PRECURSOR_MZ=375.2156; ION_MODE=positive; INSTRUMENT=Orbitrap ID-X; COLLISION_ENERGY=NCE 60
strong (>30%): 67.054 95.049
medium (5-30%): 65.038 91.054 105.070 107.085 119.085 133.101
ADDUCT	[M+H-2H2O]+
FORMULA	C22H34O7
NAME	Isoforskolin
SMILES	C=CC1(C)CC(=O)C2(O)C(C)(O1)C(O)C(OC(C)=O)C1C(C)(C)CCC(O)C12C
